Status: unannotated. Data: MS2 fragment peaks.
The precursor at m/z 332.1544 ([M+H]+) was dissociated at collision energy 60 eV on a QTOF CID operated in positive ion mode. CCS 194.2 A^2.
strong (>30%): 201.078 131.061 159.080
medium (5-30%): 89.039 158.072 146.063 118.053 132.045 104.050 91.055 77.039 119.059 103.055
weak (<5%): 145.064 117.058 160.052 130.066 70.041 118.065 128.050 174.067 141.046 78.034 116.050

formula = C16H21N5OS
smiles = CCC1CN(C(=O)NCc2ccc(-n3cncn3)cc2)CCS1
name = 2-ethyl-N-{[4-(1H-1,2,4-triazol-1-yl)phenyl]methyl}thiomorpholine-4-carboxamide
